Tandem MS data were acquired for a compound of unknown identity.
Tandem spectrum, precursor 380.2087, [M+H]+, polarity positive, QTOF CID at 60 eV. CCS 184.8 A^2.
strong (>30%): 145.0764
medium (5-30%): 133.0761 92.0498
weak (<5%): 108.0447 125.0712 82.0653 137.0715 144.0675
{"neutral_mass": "379.2008", "precursor_ion": "C21H26N5O2+", "fragments": "145.0764 C9H9N2+; 133.0761 C8H9N2+; 92.0498 C6H6N+", "formula": "C21H25N5O2", "rdbe": "12", "groups": "amide, tertiary amine, pyridine, pyrrolidine, imidazole", "smiles": "CC(=O)NCc1cc(OC2CCN(Cc3cnc4cc(C)ccn34)C2)ccn1", "name": "N-[(4-{[1-({7-methylimidazo[1,2-a]pyridin-3-yl}methyl)pyrrolidin-3-yl]oxy}pyridin-2-yl)methyl]acetamide"}
